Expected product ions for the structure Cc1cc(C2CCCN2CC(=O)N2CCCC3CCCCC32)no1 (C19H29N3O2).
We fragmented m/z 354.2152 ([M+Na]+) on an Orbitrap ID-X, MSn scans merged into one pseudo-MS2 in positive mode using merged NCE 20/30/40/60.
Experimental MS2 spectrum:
82.0651:100[C5H8N+] 249.1962:94[C15H25N2O+] 354.2150:20[C19H29N3NaO2+] 84.0807:17[C5H10N+] 138.1279:7[C9H16N+] 95.0855:5[C7H11+] 55.0543:4[C4H7+] 271.1783:3[C15H24N2NaO+] 93.0698:3[C7H9+] 81.0698:2[C6H9+] 121.1012:2[C9H13+]
